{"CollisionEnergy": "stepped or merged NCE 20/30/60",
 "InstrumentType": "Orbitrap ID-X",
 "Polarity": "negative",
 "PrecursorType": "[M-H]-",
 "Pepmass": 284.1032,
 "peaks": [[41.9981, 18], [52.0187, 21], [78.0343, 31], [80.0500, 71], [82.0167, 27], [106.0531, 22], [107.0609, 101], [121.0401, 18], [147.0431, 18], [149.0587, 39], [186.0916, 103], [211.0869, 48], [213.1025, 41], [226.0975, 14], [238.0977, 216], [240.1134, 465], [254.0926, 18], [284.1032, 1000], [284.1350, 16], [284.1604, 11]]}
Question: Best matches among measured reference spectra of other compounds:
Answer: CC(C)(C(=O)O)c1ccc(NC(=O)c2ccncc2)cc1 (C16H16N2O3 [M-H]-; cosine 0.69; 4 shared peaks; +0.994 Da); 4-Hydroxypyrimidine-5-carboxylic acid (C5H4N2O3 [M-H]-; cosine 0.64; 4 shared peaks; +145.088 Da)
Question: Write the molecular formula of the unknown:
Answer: C15H15N3O3
Question: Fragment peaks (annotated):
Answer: 240.1134 C14H14N3O-, 238.0977 C14H12N3O-, 211.0869 C13H11N2O-, 149.0587 C7H7N3O-
Question: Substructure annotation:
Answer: carboxylic acid; amide; benzene ring
Question: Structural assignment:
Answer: c1ccccc1CN(CCC(=O)O)C(=O)c1ccnnc1
